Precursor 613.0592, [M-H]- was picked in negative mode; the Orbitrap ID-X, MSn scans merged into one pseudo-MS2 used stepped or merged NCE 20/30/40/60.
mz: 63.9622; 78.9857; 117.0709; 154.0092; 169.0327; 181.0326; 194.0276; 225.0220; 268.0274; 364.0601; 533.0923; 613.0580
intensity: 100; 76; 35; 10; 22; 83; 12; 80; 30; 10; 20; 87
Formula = C29H24Cl2N2O7S
Class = Amino acids, peptides, and analogues
Smiles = CS(=O)(=O)c1cccc(CC(NC(=O)c2c(Cl)cc3c(c2Cl)CCN(C(=O)c2ccc4ccoc4c2)C3)C(=O)O)c1
Name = Lifitegrast
